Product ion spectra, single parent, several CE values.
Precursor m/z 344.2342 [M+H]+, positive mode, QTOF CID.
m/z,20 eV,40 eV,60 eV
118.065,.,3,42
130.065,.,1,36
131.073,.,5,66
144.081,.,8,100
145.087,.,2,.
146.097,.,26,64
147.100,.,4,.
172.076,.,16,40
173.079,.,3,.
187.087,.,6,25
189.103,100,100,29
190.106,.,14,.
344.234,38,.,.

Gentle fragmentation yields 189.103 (C11H13N2O+) as the main ion, while stronger fragmentation makes 144.081 (C10H10N+) the main ion.
FRAGMENTS	189.103 C11H13N2O+; 187.087 C11H11N2O+; 172.076 C11H10NO+; 146.097 C10H12N+; 144.081 C10H10N+; 131.073 C9H9N+; 130.065 C9H8N+; 118.065 C8H8N+
FORMULA	C20H29N3O2
SMILES	CC1CCC(N(C)C(=O)CN2CCCc3c(C(N)=O)cccc32)CC1
